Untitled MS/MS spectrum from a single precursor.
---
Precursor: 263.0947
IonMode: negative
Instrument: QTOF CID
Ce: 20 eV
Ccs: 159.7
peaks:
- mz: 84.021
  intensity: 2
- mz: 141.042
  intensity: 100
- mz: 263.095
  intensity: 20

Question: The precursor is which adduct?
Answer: [M-H]-
Question: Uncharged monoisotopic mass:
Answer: 264.1023
Question: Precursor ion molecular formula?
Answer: C12H12FN4O2-
Question: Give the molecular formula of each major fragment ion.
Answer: 141.042 C4H5N4O2-
Question: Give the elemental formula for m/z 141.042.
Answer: C4H5N4O2-
Question: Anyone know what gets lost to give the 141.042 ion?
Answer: C8H7F
Question: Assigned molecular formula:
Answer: C12H13FN4O2
Question: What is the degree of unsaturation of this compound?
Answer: 8
Question: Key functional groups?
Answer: amide; benzene ring; aryl fluoride
Question: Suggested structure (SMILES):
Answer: CN(CCc1ccccc1F)C(=O)c1nc(=O)[nH][nH]1
